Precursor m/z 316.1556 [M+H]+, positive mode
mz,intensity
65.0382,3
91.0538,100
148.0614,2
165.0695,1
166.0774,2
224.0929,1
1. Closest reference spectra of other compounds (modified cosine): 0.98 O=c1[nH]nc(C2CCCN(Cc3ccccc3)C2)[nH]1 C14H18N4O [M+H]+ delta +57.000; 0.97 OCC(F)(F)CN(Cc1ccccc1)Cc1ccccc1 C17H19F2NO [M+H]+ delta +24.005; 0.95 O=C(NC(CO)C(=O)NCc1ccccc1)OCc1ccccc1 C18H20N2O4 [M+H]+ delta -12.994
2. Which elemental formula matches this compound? C19H17N5
3. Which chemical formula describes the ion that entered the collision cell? C19H18N5+
4. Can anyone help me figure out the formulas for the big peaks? 91.0538 C7H7+
5. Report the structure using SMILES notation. N#Cc1cnc(N(Cc2ccccc2)Cc2ccccc2)nc1N
6. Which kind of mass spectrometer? Orbitrap ID-X
7. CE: NCE 60%
